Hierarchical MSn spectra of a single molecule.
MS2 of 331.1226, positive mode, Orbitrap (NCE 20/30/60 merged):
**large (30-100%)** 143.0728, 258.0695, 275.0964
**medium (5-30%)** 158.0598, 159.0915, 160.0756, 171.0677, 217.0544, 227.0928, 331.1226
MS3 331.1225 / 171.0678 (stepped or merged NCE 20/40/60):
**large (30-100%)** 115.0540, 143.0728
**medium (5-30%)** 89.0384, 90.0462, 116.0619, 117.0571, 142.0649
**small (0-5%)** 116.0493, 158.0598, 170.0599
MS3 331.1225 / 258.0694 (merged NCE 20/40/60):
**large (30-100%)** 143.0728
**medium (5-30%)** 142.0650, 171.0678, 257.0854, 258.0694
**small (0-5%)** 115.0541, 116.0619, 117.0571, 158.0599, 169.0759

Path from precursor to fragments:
C16H19N4O2S+, minus C5H10N3OS gives C11H9NO+
C16H19N4O2S+, minus C3H7NO gives C13H12N3OS+
1. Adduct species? [M+H]+
2. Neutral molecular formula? C16H18N4O2S
3. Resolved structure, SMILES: CCC(=O)N1c2ccccc2-c2nnc(SC)nc2OC1CC
